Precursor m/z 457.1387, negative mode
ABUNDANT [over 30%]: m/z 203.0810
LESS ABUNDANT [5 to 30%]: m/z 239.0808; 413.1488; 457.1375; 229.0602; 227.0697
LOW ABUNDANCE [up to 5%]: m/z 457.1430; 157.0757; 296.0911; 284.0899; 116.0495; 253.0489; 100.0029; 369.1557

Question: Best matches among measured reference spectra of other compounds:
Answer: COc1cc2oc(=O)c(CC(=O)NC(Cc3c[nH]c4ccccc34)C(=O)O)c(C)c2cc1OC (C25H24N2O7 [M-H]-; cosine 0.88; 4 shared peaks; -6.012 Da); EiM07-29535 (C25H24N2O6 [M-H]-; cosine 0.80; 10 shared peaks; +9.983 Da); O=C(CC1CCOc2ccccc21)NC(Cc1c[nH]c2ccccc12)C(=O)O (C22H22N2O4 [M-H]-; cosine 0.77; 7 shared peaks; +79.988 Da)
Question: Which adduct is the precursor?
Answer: [M-H]-
Question: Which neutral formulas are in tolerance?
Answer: C19H33ClFO5PS (+0.2 ppm), C20H23N6O5P (-1.7 ppm), C21H25ClF6O2 (+2.7 ppm), C21H28ClFN2O4S (+3.8 ppm), C26H22N2O6 (-4.0 ppm); 151 CHNOPSFCl formulas within 5 ppm
Question: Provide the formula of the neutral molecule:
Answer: C26H22N2O6
Question: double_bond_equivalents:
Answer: 17
Question: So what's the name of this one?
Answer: EiM07-29544
Question: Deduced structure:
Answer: Cc1coc2cc3oc(=O)c(CC(=O)NC(Cc4c[nH]c5ccccc45)C(=O)O)c(C)c3cc12
Question: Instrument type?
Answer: Orbitrap ID-X
Question: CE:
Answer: 20% (normalized)
